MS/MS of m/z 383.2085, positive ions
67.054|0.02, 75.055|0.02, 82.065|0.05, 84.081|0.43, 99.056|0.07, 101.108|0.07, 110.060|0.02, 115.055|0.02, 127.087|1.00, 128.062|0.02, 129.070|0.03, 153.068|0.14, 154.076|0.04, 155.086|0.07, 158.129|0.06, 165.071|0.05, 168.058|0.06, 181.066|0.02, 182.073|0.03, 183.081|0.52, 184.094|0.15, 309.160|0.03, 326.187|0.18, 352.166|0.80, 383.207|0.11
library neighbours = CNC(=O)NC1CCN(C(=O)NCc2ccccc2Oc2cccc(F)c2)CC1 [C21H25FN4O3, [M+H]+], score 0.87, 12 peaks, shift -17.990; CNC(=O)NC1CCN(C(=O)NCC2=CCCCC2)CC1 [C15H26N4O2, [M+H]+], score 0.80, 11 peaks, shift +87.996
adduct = [M+H]+
neutral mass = 382.2005
candidate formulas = C21H26N4O3 (+1.9 ppm), C11H24F6N8 (-4.2 ppm), C21H26F4N2 (-5.2 ppm), C9H23F5N10O (+9.4 ppm); 62 CHNOPSFCl formulas within 10 ppm
formula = C21H26N4O3
smiles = CNC(=O)NC1CCN(C(=O)NCc2cccc(Oc3ccccc3)c2)CC1
instrument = Bruker timsTOF Pro 2
collision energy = stepped 20/40/60 eV
ccs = 183.8
